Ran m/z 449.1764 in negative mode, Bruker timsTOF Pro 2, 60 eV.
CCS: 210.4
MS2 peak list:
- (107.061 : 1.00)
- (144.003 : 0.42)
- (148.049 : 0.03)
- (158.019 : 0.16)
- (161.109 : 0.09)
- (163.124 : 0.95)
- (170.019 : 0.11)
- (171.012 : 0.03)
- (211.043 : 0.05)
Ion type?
[M+HCOO]-
Give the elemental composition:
C21H26ClFN4O
Which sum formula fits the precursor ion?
C22H27ClFN4O3-
Putative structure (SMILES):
O=C(NC1CCN(c2ccc(Cl)c(F)c2)C1)c1cnn(CC(C)C)c1C1CC1
What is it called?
N-[1-(4-chloro-3-fluorophenyl)pyrrolidin-3-yl]-5-cyclopropyl-1-(2-methylpropyl)-1H-pyrazole-4-carboxamide
